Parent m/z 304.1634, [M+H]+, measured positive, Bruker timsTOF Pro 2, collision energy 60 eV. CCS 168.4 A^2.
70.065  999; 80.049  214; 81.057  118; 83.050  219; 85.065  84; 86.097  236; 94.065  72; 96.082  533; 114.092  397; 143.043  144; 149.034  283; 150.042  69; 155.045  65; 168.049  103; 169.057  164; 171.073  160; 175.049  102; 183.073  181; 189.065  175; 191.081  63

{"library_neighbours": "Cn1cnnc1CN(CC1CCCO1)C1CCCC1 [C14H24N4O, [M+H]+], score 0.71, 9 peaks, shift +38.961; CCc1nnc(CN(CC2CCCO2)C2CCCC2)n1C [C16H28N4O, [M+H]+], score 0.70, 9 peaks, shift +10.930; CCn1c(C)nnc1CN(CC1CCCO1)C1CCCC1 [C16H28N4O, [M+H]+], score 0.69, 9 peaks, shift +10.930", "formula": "C14H20F3N3O", "rdbe": "5", "groups": "secondary amine, imidazole, trifluoromethyl", "name": "2-methyl-N-{[2-(trifluoromethyl)-5H,6H,7H,8H-imidazo[1,2-a]pyridin-6-yl]methyl}oxolan-3-amine", "smiles": "CC1OCCC1NCC1CCc2nc(C(F)(F)F)cn2C1"}
